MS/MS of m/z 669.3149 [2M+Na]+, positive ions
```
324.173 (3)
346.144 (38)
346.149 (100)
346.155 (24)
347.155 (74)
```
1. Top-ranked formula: C19H21N3O2
2. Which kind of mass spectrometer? Bruker timsTOF Pro 2
3. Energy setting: 20 eV
4. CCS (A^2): 258.7
